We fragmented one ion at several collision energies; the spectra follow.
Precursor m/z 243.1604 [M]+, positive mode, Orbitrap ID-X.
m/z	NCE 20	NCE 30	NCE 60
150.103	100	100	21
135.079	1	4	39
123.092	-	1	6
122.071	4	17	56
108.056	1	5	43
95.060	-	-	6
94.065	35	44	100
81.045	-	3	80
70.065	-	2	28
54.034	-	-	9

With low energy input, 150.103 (C8H12N3+) is the prominent product ion; with high energy input, 94.065 (C6H8N+) is.
Fragments: 150.103 C8H12N3+; 135.079 C7H9N3+; 122.071 C6H8N3+; 108.056 C5H6N3+; 94.065 C6H8N+
Formula: C14H19N4+
Smiles: CCCc1ncc(C[n+]2ccccc2C)c(N)n1
Name: amprolium
